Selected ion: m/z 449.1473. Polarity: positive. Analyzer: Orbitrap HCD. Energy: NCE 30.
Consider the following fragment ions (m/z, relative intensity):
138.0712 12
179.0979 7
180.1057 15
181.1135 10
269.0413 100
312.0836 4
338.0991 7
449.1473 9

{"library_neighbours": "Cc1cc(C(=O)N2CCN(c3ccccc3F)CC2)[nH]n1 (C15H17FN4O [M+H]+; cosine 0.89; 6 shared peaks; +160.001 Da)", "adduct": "[M+H]+", "candidate_formulas": "C21H25FN4O2S2 (-0.6 ppm), C19H29Cl2F3O4 (+1.2 ppm), C17H22F2N4O8 (-1.2 ppm), C14H29ClN4O8S (+1.3 ppm), C16H25F5N4OS2 (+2.3 ppm); 133 CHNOPSFCl formulas within 5 ppm", "formula": "C21H25FN4O2S2", "precursor_ion": "C21H26FN4O2S2+", "fragments": "338.0991 C15H20N3O2S2+, 269.0413 C11H13N2O2S2+, 181.1135 C10H14FN2+, 179.0979 C10H12FN2+, 138.0712 C8H9FN+", "smiles": "Cc1[nH]nc(-c2c(C)sc(C)c2S(=O)(=O)N2CCN(c3ccccc3F)CC2)c1C", "name": "1-{[4-(3,4-DIMETHYL-1H-PYRAZOL-5-YL)-2,5-DIMETHYLTHIOPHEN-3-YL]SULFONYL}-4-(2-FLUOROPHENYL)PIPERAZINE"}
